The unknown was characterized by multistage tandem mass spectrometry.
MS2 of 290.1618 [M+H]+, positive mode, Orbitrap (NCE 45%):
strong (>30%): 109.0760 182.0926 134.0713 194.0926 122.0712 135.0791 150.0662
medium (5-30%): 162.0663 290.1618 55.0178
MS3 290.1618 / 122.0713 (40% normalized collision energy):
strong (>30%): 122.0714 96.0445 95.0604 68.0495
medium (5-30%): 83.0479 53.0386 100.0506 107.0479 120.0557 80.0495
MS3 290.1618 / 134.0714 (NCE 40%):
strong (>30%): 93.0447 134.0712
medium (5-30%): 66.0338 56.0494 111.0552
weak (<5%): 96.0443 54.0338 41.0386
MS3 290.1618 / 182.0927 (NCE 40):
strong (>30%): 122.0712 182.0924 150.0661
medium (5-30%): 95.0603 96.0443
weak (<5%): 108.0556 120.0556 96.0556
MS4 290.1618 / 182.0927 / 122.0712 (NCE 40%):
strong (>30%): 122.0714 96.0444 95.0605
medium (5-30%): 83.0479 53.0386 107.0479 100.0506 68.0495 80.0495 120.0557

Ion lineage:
C14H20N5O2+, minus C8H12N2O2 gives C6H8N3+
C14H20N5O2+, minus C7H12N2O2 gives C7H8N3+
C14H20N5O2+, minus C6H8N2 gives C8H12N3O2+, minus C2H4O2 gives C6H8N3+
Formula:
C14H19N5O2
Annotation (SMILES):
COC(=O)C1CCc2nnc(Cn3nc(C)cc3C)n2C1
